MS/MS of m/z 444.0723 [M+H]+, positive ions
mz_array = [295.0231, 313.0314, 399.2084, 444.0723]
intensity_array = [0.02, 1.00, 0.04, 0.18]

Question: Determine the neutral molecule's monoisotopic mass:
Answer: 443.0643
Question: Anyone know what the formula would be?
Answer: C17H21N3O5S3
Question: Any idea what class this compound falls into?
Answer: Carboxylic acid derivatives
Question: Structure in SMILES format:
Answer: CN(C(=O)c1cc(-c2cccs2)n(C2CCS(=O)(=O)C2)n1)C1CCS(=O)(=O)C1
Question: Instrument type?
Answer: Orbitrap ID-X
Question: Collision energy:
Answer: NCE 20
